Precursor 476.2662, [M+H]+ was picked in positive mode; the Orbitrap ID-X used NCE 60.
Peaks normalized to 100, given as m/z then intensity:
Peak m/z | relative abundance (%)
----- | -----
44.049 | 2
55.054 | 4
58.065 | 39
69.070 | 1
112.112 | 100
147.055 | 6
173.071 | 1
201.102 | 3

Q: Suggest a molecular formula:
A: C27H33N5O3
Q: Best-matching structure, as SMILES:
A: O=C(CN1CCCCCC1)Nc1cccc(NC(=O)C2CCN(c3nc4ccccc4o3)CC2)c1
